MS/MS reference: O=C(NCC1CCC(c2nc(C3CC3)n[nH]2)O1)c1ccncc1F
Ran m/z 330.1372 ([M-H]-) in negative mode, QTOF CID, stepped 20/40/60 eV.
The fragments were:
  96.025; 20 C5H3FN-
  148.088; 39 C8H10N3-
  161.036; 5 C8H5N2O2-
  181.042; 7 C8H6FN2O2-
  233.104; 26 C11H13N4O2-
  310.130; 14 C16H16N5O2-
  312.127; 4 C16H15FN5O-
  330.137; 100 C16H17FN5O2-
Collision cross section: 176.8
